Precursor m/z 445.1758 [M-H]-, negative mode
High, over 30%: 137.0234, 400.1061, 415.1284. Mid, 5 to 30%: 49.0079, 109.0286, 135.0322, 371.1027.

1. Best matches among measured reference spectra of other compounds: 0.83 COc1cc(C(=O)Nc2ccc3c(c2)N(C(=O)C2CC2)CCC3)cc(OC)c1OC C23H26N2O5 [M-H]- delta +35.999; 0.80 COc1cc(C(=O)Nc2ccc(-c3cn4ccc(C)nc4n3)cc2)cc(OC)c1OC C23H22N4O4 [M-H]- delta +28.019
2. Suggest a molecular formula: C26H26N2O5
3. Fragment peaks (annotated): 415.1284 C24H19N2O5-, 400.1061 C23H16N2O5-, 371.1027 C22H15N2O4-
4. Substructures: amide; methoxy; benzene ring
5. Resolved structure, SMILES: COc1cc(C(=O)Nc2ccc3c(c2)CCCN3C(=O)c2ccccc2)cc(OC)c1OC
6. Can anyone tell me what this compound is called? N-(1-benzoyl-1,2,3,4-tetrahydroquinolin-6-yl)-3,4,5-trimethoxybenzamide
7. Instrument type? Orbitrap ID-X
8. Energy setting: NCE 60
